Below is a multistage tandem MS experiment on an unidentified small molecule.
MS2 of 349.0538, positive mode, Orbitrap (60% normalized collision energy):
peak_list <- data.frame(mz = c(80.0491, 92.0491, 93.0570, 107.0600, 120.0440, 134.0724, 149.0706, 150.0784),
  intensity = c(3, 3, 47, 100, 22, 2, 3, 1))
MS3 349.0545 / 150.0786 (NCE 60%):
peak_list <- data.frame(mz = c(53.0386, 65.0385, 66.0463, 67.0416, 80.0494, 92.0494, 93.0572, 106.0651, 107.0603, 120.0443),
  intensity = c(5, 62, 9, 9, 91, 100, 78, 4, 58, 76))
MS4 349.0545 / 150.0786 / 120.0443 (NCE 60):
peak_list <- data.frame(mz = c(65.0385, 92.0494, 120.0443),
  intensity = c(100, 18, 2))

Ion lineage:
C16H18BrN2O2+, minus C8H8BrO gives C8H10N2O+, minus CH4N gives C7H6NO+
Anyone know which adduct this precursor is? [M+H]+
Give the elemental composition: C16H17BrN2O2
Translate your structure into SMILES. Cc1cc(C)c(OCC(=O)NCc2cccnc2)c(Br)c1
Common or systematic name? 2-(2-bromo-4,6-dimethylphenoxy)-N-(pyridin-3-ylmethyl)acetamide
